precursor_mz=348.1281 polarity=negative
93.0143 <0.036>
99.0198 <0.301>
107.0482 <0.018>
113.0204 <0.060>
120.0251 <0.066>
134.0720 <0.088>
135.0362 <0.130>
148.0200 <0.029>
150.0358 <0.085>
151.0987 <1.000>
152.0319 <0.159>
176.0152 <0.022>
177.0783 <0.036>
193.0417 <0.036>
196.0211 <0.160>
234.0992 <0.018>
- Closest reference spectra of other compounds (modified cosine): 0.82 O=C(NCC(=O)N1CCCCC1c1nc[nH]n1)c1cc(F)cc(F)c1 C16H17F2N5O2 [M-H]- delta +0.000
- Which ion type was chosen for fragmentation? [M-H]-
- Formula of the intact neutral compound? C16H17F2N5O2
- Main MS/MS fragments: 196.0211 C9H4F2NO2-, 152.0319 C8H4F2N-, 151.0987 C7H11N4-, 150.0358 C8H5FNO-, 134.0720 C7H8N3-, 120.0251 C7H3FN-, 113.0204 C6H3F2-, 99.0198 C3H3N2O2-
- Groups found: amide, benzene ring, piperidine, aryl fluoride
- Structure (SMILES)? O=C(NCC(=O)N1CCCCC1c1nc[nH]n1)c1ccc(F)cc1F
- Instrument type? Bruker timsTOF Pro 2
- Energy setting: 40 eV
- CCS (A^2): 176.8
